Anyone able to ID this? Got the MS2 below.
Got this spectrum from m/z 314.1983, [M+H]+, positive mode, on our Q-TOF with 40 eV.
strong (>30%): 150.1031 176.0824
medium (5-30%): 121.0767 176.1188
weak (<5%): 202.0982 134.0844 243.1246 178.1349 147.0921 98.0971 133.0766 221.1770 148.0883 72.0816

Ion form [M+H]+; neutral M computed as 314.1983 - 1.0073 = 313.1910.
16 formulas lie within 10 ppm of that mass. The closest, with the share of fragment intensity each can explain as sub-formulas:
C14H24FN5O2 -1.2 ppm, 76%
C17H23N5O +2.4 ppm, 100%
C15H28N3O2P -2.8 ppm, 75%
C16H28ClN3O -3.4 ppm, 68%
C14H27N5OS -8.3 ppm, 76%
C17H23N5O is favoured by the fragmentation data (+2.4 ppm; RDBE 9).
Fragment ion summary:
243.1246 C13H15N4O+, loss of C4H9N
202.0982 C11H12N3O+, loss of C6H12N2
176.1188 C10H14N3+, loss of C7H10N2O
176.0824 C9H10N3O+, loss of C8H14N2
150.1031 C8H12N3+, loss of C9H12N2O
134.0844 C8H10N2+, loss of C9H14N3O
121.0767 C7H9N2+, loss of C10H15N3O
Substructure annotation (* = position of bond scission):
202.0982 *c1cc(CNC(=O)c2ccc[nH]2)ccn1
Best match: N-{[2-(4-ethylpiperazin-1-yl)pyridin-4-yl]methyl}-1H-pyrrole-2-carboxamide (C17H23N5O), SMILES CCN1CCN(c2cc(CNC(=O)c3ccc[nH]3)ccn2)CC1
